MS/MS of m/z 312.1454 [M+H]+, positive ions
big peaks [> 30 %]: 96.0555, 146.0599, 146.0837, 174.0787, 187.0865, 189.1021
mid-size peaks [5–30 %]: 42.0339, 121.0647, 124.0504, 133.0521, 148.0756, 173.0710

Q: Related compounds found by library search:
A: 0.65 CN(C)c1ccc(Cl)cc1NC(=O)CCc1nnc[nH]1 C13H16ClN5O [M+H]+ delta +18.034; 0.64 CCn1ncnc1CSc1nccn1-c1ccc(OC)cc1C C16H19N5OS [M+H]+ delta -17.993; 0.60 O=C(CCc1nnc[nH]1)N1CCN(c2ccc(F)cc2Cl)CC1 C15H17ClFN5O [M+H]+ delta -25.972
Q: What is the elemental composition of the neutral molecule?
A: C16H17N5O2
Q: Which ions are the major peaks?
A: 189.1021 C11H13N2O+, 174.0787 C10H10N2O+, 96.0555 C4H6N3+
Q: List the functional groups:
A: amide, methoxy, benzene ring, pyrazole
Q: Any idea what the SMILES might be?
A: COc1ccc(-c2cc(C(=O)Nc3cnn(C)c3)n(C)n2)cc1
Q: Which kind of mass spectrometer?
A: Orbitrap ID-X
Q: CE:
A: NCE 60
